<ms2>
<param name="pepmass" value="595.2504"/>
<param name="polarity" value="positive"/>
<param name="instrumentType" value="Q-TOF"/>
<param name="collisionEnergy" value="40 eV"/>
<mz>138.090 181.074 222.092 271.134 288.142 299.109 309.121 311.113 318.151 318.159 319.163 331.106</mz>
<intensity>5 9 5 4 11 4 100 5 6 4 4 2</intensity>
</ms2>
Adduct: [2M+Na]+
Formula: C16H18N2O3
Smiles: O=C(NCC1(O)CCCC1)c1c[nH]c(=O)c2ccccc12
